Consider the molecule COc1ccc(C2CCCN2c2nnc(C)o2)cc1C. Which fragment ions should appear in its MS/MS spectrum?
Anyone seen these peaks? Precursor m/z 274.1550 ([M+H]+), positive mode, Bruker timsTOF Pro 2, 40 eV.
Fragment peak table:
intense: 105.071, 145.066, 160.089, 175.113
moderate: 121.065, 128.063, 129.070, 135.081
CCS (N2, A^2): 163.7
